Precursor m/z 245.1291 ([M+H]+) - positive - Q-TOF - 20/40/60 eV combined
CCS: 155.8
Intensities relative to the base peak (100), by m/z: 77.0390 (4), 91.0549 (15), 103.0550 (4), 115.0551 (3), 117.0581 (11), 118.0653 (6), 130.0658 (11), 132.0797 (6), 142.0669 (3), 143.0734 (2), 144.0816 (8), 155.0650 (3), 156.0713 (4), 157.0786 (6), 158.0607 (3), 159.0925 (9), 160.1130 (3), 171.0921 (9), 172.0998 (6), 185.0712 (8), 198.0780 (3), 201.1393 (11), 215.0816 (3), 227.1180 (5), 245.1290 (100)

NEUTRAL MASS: 244.1212
PRECURSOR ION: C14H17N2O2+
NEUTRAL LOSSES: H2O (water) to 227.1180, CO2 (carbon dioxide) to 201.1393
FORMULA: C14H16N2O2
RDBE: 8
GROUPS: carboxylic acid, benzene ring, pyrazole
SMILES: C(=O)(O)c1cnn(-c2ccc(C)cc2)c1CCC
